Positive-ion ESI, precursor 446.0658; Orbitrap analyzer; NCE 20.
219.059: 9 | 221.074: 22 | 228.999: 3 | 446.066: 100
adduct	[M+H]+
formula	C17H15ClF3N5O2S
class	Organoheterocyclic compounds / Thienopyrimidines
smiles	Cc1nc2sc3c(c2c(=O)n1NC(=O)c1nn(C)c(C(F)(F)F)c1Cl)CCCC3
